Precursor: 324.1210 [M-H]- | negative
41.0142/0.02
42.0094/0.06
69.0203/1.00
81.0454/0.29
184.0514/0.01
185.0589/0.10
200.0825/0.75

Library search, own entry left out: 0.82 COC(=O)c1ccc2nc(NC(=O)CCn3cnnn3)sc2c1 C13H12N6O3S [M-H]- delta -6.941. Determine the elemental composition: C15H15N7O2. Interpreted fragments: 200.0825 C11H10N3O-, 81.0454 C4H5N2-, 69.0203 CHN4-. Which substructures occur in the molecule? amide; ketone; benzene ring; imidazole. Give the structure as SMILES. C(=O)(CCn1cnnn1)Nc1ccc(C(=O)c2nccn2C)cc1. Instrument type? Orbitrap ID-X. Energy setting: 60% (normalized).
